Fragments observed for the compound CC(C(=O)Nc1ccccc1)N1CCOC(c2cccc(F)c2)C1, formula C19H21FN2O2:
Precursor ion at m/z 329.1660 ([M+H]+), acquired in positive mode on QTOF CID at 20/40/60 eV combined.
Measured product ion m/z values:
S (>30%): 208.114 [C12H15FNO+]
M (5-30%): 109.046 [C7H6F+]	164.088 [C10H11FN+]	191.118 [C11H15N2O+]	329.167 [C19H22FN2O2+]
W (<5%): 70.066 [C4H8N+]	120.081 [C8H10N+]	123.061 [C8H8F+]	135.055 [C7H7N2O+]	136.056 [C8H7FN+]	150.072 [C9H9FN+]
Ion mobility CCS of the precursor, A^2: 185.2
